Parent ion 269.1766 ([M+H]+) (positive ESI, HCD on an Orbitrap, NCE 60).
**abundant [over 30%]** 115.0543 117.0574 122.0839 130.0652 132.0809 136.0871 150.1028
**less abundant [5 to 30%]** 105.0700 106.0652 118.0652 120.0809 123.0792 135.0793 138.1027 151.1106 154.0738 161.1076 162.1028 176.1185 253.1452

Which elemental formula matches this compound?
C16H20N4
Which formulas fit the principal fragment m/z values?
150.1028 C8H12N3+; 138.1027 C7H12N3+; 136.0871 C7H10N3+; 132.0809 C9H10N+; 130.0652 C9H8N+; 122.0839 C7H10N2+; 117.0574 C8H7N+; 115.0543 C9H7+
Substructures:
pyridine; pyrrolidine; pyrimidine
What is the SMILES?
CC(C)c1cc(N2CCCC2c2cccnc2)ncn1
